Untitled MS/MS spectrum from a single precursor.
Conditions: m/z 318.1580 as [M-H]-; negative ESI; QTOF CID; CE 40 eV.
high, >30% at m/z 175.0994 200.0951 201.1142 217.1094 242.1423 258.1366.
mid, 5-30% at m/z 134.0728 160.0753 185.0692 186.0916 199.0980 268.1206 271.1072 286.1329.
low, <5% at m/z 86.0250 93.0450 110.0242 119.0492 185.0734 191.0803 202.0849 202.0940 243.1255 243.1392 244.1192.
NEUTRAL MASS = 319.1644
PRECURSOR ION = C15H20N5O3-
FORMULA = C15H21N5O3
RDBE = 8
SMILES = c1(C)c(-c2cc(C(=O)NC(C)(C)C(=O)OC)[nH]n2)c(C)nn1C
